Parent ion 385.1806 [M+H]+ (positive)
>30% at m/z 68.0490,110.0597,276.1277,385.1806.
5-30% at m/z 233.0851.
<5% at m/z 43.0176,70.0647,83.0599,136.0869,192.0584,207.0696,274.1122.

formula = C19H24N6OS
fragments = 276.1277 C13H18N5S+, 233.0851 C11H13N4S+, 207.0696 C9H11N4S+, 110.0597 C6H8NO+, 68.0490 C4H6N+
groups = tertiary amine; piperazine; thiazole
smiles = Cc1nc(C)c(-c2ccc(N3CCN(Cc4c(C)noc4C)CC3)nn2)s1
instrument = Orbitrap ID-X
collision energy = stepped or merged NCE 20/30/60
